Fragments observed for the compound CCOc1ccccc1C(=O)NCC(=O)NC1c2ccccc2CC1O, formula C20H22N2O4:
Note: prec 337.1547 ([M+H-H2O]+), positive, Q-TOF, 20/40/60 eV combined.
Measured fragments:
**5-30%** 93.0342 [C6H5O+]	131.0496 [C9H7O+]	133.0652 [C9H9O+]	205.0975 [C11H13N2O2+]
**above 30% of base peak** 121.0289 [C7H5O2+]	121.0654 [C8H9O+]	149.0602 [C9H9O2+]	337.1555 [C20H21N2O3+]
